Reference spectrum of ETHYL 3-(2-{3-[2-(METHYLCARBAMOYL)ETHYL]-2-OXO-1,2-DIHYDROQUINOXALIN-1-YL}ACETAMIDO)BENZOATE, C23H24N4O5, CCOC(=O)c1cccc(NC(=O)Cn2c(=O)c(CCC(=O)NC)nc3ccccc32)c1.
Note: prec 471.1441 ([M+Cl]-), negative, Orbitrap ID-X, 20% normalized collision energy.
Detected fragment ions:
187.0869 = 5 C11H11N2O- | 222.0762 = 14 | 244.1081 = 31 C13H14N3O2- | 435.1665 = 100 C23H23N4O5-
